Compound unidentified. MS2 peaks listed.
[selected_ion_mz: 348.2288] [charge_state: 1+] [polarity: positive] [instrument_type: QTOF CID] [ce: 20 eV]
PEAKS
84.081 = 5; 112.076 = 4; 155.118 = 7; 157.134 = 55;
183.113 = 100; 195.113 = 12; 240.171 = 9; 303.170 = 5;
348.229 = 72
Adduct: [M+H]+
Neutral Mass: 347.2209
Precursor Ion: C19H30N3O3+
Fragments: 195.113 C10H15N2O2+, 183.113 C9H15N2O2+, 157.134 C8H17N2O+
Diagnostic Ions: 84.081 = tetrahydropyridinium (piperidine type)
Formula: C19H29N3O3
Rdbe: 7
Groups: amide; urea; benzene ring; piperidine
Smiles: CCNC(=O)C1CCCN(C(=O)NC(C)COc2cccc(C)c2)C1
